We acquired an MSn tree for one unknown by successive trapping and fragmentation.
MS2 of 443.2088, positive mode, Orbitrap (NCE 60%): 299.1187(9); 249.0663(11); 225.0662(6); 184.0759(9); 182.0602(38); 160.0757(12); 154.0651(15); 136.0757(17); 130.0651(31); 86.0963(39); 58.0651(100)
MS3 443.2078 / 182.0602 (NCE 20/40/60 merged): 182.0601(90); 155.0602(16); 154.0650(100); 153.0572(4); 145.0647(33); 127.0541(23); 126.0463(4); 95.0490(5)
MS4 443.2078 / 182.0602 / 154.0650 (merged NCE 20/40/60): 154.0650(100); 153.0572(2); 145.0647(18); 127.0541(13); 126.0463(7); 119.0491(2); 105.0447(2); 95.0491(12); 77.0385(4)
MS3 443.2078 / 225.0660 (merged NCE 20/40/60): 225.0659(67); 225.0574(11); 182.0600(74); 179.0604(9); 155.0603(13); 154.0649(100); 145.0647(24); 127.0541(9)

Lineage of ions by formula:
C26H27N4O3+, minus C13H18N2O gives C13H9N2O2+
Question: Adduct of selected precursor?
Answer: [M+H]+
Question: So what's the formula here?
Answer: C26H26N4O3
Question: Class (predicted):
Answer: Indoles and derivatives / N-alkylindoles
Question: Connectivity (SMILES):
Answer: COc1ccc2c(c1)c(C1=C(c3c[nH]c4ccccc34)C(=O)NC1=O)cn2CCCN(C)C
